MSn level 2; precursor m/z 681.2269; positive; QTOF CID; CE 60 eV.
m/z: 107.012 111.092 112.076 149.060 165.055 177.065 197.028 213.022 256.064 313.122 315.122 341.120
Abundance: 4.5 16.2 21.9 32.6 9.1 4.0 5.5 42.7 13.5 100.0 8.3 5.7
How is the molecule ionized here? [2M+H]+
Composition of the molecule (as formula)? C15H20N2O5S
Note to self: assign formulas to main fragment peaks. 256.064 C11H14NO4S+, 213.022 C9H9O4S+, 197.028 C9H9O3S+, 149.060 C9H9O2+, 112.076 C6H10NO+, 111.092 C6H11N2+, 107.012 C6H3O2+
RDB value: 7
Structure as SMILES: CC1(C)C(=O)NCCN1S(=O)(=O)c1ccc2c(c1)OCCCO2
